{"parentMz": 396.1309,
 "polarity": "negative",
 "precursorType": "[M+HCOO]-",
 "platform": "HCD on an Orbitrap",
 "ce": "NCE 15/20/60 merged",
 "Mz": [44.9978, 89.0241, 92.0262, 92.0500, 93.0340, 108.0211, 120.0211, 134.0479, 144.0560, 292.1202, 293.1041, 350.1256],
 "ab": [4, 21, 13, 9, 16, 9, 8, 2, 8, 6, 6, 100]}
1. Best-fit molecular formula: C18H17N5O3
2. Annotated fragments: 350.1256 C18H16N5O3-, 293.1041 C16H13N4O2-, 144.0560 C8H6N3-, 93.0340 C6H5O-, 92.0500 C6H6N-
3. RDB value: 13
4. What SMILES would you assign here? NC(=O)COc1ccc(C(=O)NCc2ccnc(-n3ccnc3)c2)cc1
